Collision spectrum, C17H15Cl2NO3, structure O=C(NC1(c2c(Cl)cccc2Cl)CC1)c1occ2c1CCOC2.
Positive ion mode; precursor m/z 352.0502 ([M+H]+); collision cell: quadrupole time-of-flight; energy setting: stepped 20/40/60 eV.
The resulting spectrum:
m/z 151.0394 intensiteit 100 (C8H7O3+)
m/z 352.0506 intensiteit 44 (C17H16Cl2NO3+)
m/z 121.0288 intensiteit 43 (C7H5O2+)
m/z 115.0546 intensiteit 16 (C9H7+)
m/z 150.0234 intensiteit 11 (C9H7Cl+)
m/z 149.0155 intensiteit 9 (C9H6Cl+)
m/z 93.0337 intensiteit 6 (C6H5O+)
m/z 184.9917 intensiteit 4 (C9H7Cl2+)
Collision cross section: 177.8
